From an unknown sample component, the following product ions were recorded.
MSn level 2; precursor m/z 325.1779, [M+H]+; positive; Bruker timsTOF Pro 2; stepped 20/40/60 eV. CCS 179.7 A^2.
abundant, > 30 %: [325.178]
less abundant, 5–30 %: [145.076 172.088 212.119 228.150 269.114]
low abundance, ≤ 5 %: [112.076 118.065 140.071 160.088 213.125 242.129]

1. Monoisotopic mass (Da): 324.1699
2. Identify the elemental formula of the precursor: C17H21N6O+
3. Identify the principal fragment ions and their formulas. 228.150 C14H18N3+; 172.088 C10H10N3+; 145.076 C9H9N2+
4. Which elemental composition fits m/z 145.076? C9H9N2+
5. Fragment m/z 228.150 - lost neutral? C3H3N3O
6. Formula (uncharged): C17H20N6O
7. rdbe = 11
8. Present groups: amide; benzene ring; pyrazole
9. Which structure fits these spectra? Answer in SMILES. CC(C)(C)c1cc(NC(=O)Cn2cncn2)n(-c2ccccc2)n1
